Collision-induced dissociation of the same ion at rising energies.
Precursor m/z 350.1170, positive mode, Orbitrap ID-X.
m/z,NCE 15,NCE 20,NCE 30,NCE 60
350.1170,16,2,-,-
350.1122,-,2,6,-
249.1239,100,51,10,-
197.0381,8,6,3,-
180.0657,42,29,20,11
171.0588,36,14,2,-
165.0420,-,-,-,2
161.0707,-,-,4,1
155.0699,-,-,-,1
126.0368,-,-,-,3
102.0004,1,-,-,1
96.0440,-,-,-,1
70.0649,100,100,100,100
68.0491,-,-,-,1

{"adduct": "[M+H]+", "formula": "C16H19N3O4S", "name": "N-(3,5-dimethoxyphenyl)-3-(1,3-thiazol-2-yloxy)pyrrolidine-1-carboxamide", "smiles": "COc1cc(NC(=O)N2CCC(Oc3nccs3)C2)cc(OC)c1"}
